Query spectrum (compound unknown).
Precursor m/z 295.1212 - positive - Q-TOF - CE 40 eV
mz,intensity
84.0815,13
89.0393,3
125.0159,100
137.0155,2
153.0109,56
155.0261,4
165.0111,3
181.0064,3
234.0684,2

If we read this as [M+H]+, the neutral should be 295.1212 - 1.0073 = 294.1139 Da.
34 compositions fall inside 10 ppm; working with C15H19ClN2O2 (+1.4 ppm; RDBE 7).
Assigned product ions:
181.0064 C9H6ClO2+, loss of C6H14N2
155.0261 C8H8ClO+, loss of C7H12N2O
153.0109 C8H6ClO+, loss of C7H14N2O
125.0159 C7H6Cl+, loss of C8H14N2O2; chlorobenzyl
84.0815 C5H10N+, loss of C10H10ClNO2
The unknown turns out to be {[1-(5-chloro-2,3-dihydro-1-benzofuran-2-carbonyl)pyrrolidin-3-yl]methyl}(methyl)amine; its formula is C15H19ClN2O2 and its SMILES is CNCC1CCN(C(=O)C2Cc3cc(Cl)ccc3O2)C1.
A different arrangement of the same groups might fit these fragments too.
